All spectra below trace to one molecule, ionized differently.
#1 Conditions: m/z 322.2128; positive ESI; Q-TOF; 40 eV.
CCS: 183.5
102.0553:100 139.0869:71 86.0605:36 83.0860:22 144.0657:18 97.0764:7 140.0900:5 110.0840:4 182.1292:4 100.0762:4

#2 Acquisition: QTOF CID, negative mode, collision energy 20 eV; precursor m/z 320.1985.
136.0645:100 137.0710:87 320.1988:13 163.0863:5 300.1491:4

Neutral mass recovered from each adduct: 321.2055 from 322.2128 as [M+H]+; 321.2058 from 320.1985 as [M-H]-.
Formula: C17H27N3O3
Fragments: from the [M+H]+ precursor, 144.0657 C6H10NO3+, 139.0869 C7H11N2O+, 102.0553 C4H8NO2+, 86.0605 C4H8NO+, 83.0860 C6H11+
Smiles: Cc1n[nH]c(C)c1C1COCCN1C(=O)COC1CCCCC1
